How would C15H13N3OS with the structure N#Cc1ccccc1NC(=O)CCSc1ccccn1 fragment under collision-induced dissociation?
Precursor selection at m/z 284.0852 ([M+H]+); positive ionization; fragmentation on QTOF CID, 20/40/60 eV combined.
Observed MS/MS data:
78.035 (17)(C5H4N+)  90.035 (2)(C6H4N+)  102.035 (6)(C7H4N+)  112.023 (100)(C5H6NS+)  117.046 (5)(C7H5N2+)  119.062 (6)(C7H7N2+)  130.066 (3)(C9H8N+)  143.061 (2)(C9H7N2+)  145.041 (7)(C8H5N2O+)  155.062 (13)(C10H7N2+)  156.045 (3)(C10H6NO+)  166.033 (8)(C8H8NOS+)  173.072 (48)(C10H9N2O+)
CCS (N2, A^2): 159.4
